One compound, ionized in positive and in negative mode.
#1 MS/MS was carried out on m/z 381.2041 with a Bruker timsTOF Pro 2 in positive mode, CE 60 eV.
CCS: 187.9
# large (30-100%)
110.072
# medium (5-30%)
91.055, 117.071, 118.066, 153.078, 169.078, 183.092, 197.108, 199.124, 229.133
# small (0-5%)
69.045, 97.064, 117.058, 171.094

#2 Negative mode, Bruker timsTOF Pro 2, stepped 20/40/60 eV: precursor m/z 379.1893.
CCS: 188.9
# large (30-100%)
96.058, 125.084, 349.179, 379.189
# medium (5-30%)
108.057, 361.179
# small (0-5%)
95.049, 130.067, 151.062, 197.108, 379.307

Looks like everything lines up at 380.1968 from 381.2041 as [M+H]+; 380.1966 from 379.1893 as [M-H]- neutral.
Formula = C20H24N6O2
Fragments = from the [M+H]+ precursor, 197.108 C13H13N2+, 183.092 C12H11N2+, 169.078 C11H9N2+, 153.078 C6H9N4O+, 110.072 C5H8N3+
Smiles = Cc1nc(CCNC(=O)C2CCOC2c2ccnn2-c2ccccc2C)n[nH]1
